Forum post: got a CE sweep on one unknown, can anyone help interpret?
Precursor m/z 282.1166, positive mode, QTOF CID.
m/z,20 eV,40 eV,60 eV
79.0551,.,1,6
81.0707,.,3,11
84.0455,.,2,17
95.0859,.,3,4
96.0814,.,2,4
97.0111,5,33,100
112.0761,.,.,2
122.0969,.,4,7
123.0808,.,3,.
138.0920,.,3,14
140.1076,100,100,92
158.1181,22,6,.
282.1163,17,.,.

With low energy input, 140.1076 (C8H14NO+) is the prominent product ion; with high energy input, 97.0111 (C5H5S+) is.
Anyone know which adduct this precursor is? [M+H]+
Formula: C14H19NO3S
Annotation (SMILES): O=C(O)CCC1CCCCN1C(=O)Cc1ccsc1
